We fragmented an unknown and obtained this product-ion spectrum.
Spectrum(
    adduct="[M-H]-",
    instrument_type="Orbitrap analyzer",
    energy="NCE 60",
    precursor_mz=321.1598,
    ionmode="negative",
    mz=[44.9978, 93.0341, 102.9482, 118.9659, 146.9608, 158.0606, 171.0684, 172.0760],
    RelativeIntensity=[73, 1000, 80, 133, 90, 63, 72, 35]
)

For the [M-H]- case the neutral comes to 321.1598 + 1.0073 = 322.1671 Da.
14 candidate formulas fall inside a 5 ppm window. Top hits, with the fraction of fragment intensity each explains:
C15H23ClN6 -0.6 ppm, 76%
C13H19FN8O +1.5 ppm, 76%
C10H20F2N8O2 -2.0 ppm, 76%
C20H22N2O2 -3.3 ppm, 80%
Fragment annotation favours C20H22N2O2, with a -3.3 ppm error and RDBE of 11.
Proposed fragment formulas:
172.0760 C11H10NO-, loss of C9H11NO
171.0684 C11H9NO-, loss of C9H12NO
158.0606 C10H8NO-, loss of C10H13NO
93.0341 C6H5O-, loss of C14H16N2O
Fragment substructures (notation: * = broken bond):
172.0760 *Cc1cc(=O)c2cc(C)ccc2[nH]1
171.0684 *Cc1cc(=O)c2cc(C)ccc2[nH]1
158.0606 *c1cc(=O)c2cc(C)ccc2[nH]1
93.0341 *Oc1ccccc1
Confirmed: Cc1ccc2[nH]c(CNCCCOc3ccccc3)cc(=O)c2c1 (C20H22N2O2).
